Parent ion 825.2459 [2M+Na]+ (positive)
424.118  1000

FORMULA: C22H16FN5O2
FRAGMENTS: 424.118 C22H16FN5NaO2+
INSTRUMENT: Bruker timsTOF Pro 2
COLLISION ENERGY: stepped 20/40/60 eV
CCS: 280.1
